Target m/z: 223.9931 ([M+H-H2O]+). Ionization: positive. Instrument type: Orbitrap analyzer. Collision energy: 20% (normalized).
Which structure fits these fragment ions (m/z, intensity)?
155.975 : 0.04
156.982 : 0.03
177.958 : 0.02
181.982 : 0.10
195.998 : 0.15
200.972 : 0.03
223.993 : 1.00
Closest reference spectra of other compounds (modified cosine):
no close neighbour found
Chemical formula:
C10H8ClNO2S
Which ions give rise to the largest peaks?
195.998 C9H7ClNS+, 181.982 C8H5ClNS+
Compound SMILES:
O=C(O)CCc1nc2cc(Cl)ccc2s1
